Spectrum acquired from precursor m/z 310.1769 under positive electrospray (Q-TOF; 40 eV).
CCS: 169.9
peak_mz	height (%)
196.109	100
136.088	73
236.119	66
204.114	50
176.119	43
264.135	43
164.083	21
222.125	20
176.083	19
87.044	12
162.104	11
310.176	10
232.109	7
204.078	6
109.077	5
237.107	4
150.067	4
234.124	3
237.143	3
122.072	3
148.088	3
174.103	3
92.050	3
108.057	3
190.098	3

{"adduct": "[M+H]+", "candidate_formulas": "C12H24FN3O5 (-1.2 ppm), C15H23N3O4 (+2.5 ppm), C14H28ClNO4 (-3.4 ppm), C10H21F2N7O2 (-9.2 ppm); 20 CHNOPSFCl formulas within 10 ppm", "formula": "C15H23N3O4", "precursor_ion": "C15H24N3O4+", "smiles": "CCOC1(c2nnc3n2CCC(C(=O)OC)CC3)CCOC1"}
